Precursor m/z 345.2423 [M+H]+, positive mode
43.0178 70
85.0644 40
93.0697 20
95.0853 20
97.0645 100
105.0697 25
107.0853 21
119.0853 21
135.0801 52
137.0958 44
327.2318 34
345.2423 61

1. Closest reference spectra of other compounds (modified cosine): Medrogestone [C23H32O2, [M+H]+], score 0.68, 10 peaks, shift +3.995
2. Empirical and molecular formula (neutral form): C22H32O3
3. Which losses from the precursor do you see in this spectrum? H2O (water) to 327.2318
4. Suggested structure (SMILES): CC(=O)C1CCC2C3CC(C)C4=CC(=O)CCC4(C)C3C(O)CC12C
5. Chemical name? medrysone
6. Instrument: Orbitrap ID-X
7. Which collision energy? NCE 20/30/60 merged
